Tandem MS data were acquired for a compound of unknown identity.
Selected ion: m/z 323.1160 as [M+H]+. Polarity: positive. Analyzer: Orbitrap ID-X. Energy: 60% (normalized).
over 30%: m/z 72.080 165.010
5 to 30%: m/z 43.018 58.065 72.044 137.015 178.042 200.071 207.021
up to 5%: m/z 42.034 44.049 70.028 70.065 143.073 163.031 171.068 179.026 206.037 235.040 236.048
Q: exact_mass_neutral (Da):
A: 322.1084
Q: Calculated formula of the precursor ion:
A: C16H20ClN2O3+
Q: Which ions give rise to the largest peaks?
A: 200.071 C12H10NO2+, 165.010 C9H6ClO+, 72.080 C4H10N+, 58.065 C3H8N+, 43.018 C2H3O+
Q: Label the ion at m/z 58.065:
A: C3H8N+
Q: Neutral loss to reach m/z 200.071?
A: C4H10ClNO
Q: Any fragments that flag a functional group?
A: 58.065 = dimethyliminium
Q: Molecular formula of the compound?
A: C16H19ClN2O3
Q: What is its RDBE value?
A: 8
Q: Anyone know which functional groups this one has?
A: lactam, ketone, tertiary amine, benzene ring, aryl chloride
Q: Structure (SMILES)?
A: CC(=O)C1=C(O)C(=O)N(CCN(C)C)C1c1ccc(Cl)cc1
